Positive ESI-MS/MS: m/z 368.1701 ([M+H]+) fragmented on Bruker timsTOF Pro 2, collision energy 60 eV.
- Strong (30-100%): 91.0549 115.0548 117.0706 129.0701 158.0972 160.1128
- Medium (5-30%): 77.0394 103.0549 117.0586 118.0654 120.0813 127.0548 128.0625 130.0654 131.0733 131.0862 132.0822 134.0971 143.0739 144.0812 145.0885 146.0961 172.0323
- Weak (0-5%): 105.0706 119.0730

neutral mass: 367.1620
fragments: 144.0812 C10H10N+; 129.0701 C10H9+; 120.0813 C8H10N+
formula: C17H20F3N5O
smiles: N(C(=O)NC1CCN(C)C1c1ccccc1)c1cn(C)nc1C(F)(F)F
name: 3-(1-methyl-2-phenylpyrrolidin-3-yl)-1-[1-methyl-3-(trifluoromethyl)-1H-pyrazol-4-yl]urea
